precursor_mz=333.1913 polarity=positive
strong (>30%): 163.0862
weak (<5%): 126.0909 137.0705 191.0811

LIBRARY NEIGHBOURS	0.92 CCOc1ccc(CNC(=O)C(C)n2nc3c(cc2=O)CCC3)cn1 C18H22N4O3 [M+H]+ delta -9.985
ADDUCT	[M+H]+
FORMULA	C17H24N4O3
FRAGMENTS	163.0862 C9H11N2O+
SMILES	C1Cc2cc(=O)n(C(C)C(=O)NCCCN3CCCC3=O)nc2C1
INSTRUMENT	Orbitrap ID-X
COLLISION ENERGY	NCE 60
